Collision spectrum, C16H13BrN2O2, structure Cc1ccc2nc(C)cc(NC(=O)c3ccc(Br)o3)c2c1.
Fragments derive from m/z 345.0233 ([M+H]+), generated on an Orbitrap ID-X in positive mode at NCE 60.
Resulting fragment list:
116.933[3] 131.073[2] 171.939[3] 172.923[31] 173.108[4] 174.091[100] 199.087[6]
